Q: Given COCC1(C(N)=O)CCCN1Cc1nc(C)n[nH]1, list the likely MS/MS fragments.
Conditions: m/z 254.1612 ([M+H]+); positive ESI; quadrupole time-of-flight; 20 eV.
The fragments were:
113.084 ... 27 "C4H9N4+" | 114.091 ... 31 "C6H12NO+" | 177.114 ... 107 "C9H13N4+" | 179.129 ... 30 "C9H15N4+" | 205.109 ... 51 "C10H13N4O+" | 209.140 ... 999 "C10H17N4O+" | 222.136 ... 76 "C10H16N5O+" | 254.161 ... 92 "C11H20N5O2+"
